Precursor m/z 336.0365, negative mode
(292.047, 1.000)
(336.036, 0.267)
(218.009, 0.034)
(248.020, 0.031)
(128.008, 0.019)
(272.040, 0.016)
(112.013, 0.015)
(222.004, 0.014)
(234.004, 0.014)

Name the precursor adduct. [M-H]-. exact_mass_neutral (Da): 337.0432. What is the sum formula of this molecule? C12H13F2NO6S. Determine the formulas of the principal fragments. 292.047 C11H12F2NO4S-; 218.009 C8H6F2NO2S-. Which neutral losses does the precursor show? CO2 (carbon dioxide) to 292.047. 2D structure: COc1cc(F)c(S(=O)(=O)N2CCOC(C(=O)O)C2)cc1F. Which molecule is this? 4-(2,5-difluoro-4-methoxybenzenesulfonyl)morpholine-2-carboxylic acid. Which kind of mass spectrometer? Bruker timsTOF Pro 2. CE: 20/40/60 eV combined. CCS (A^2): 159.1.
